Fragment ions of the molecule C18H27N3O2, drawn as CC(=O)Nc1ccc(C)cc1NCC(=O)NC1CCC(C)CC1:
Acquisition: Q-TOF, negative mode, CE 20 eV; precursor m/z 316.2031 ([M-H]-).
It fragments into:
{"peak_mz": [159.0931, 161.0710, 166.0522, 274.1920, 316.2028],
 "ab": [10, 10, 2, 98, 100],
 "annotation": ["C10H11N2-", "C9H9N2O-", "", "C16H24N3O-", "C18H26N3O2-"]}
CCS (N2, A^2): 193.1
